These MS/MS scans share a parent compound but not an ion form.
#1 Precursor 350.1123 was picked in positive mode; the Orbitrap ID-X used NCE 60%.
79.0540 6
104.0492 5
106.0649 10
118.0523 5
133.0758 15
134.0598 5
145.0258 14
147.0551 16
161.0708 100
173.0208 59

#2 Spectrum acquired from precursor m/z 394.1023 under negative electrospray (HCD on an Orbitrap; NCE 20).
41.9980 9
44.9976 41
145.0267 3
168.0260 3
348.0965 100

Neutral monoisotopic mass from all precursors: 349.1050 from 350.1123 as [M+H]+; 349.1041 from 394.1023 as [M+HCOO]-.
{"formula": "C17H14F3N3O2", "fragments": "from the [M+HCOO]- precursor, 348.0965 C17H13F3N3O2-, 145.0267 C7H4F3-, 41.9980 CNO-", "smiles": "Cn1nccc1-c1ccc(CNC(=O)c2ccccc2C(F)(F)F)o1"}
